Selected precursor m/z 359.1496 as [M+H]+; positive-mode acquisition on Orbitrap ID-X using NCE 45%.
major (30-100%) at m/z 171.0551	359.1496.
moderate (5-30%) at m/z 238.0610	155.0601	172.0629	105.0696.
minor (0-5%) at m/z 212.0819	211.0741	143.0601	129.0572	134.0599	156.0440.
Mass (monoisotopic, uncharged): 358.1430. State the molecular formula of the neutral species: C21H18N4O2. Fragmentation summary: 238.0610 C13H8N3O2+; 212.0819 C12H10N3O+; 105.0696 C8H9+. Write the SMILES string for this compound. n1nc(CC(=O)NCCc2ccccc2)oc1-c1ccc2ncccc2c1.
